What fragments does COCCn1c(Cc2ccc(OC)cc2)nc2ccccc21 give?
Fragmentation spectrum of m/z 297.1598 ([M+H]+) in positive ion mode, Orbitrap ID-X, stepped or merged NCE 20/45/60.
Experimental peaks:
59.0489, 12
118.0649, 3
121.0645, 11
131.0601, 24
145.0758, 9
157.0758, 3
159.0915, 6
189.1021, 7
239.1178, 11
297.1597, 100
